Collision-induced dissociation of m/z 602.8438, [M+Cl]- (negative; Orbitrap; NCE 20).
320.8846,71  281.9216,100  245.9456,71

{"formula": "C16H16Cl4N2O4S4", "precursor_ion": "C16H16Cl5N2O4S4-", "class": "Benzenoids > Benzene and substituted derivatives > Benzenesulfonamides", "name": "KC7f2", "smiles": "O=S(=O)(NCCSSCCNS(=O)(=O)c1cc(Cl)ccc1Cl)c1cc(Cl)ccc1Cl"}
